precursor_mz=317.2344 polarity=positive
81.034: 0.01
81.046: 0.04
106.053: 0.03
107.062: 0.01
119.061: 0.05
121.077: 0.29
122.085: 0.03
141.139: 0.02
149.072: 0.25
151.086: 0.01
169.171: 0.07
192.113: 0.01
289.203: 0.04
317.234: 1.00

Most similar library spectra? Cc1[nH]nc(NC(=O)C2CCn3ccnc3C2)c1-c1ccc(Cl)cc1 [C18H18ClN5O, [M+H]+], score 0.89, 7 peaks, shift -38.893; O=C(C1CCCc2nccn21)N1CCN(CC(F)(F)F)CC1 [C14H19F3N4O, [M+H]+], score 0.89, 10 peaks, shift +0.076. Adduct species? [M+H]+. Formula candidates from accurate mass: C15H29FN4O2 (-1.0 ppm), C18H28N4O (+2.6 ppm), C17H32O5 (+6.8 ppm), C11H25FN10 (+7.4 ppm); 10 CHNOPSFCl formulas within 10 ppm. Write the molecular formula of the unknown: C18H28N4O. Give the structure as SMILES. O=C(C1CCCc2nccn21)N1CCCN(CC2CCC2)CC1. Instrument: Bruker timsTOF Pro 2. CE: 20/40/60 eV combined. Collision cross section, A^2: 278.8.
